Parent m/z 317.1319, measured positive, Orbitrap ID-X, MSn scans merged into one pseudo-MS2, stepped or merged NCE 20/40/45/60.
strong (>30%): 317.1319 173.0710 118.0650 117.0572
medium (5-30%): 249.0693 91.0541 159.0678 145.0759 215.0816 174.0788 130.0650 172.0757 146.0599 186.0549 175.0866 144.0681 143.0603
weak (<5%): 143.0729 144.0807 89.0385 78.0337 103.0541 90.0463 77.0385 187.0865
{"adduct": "[M+H]+", "candidate_formulas": "C17H20N2O2S (+0.2 ppm), C9H24N4O4S2 (+2.3 ppm), C12H23F3N2S2 (-2.7 ppm), C14H18F2N2O4 (+3.7 ppm); 26 CHNOPSFCl formulas within 5 ppm", "formula": "C17H20N2O2S", "precursor_ion": "C17H21N2O2S+", "fragments": "173.0710 C10H9N2O+, 118.0650 C8H8N+, 117.0572 C8H7N+", "smiles": "O=C(CSC1CCCC1)NCc1ccnc(-c2ccco2)c1"}
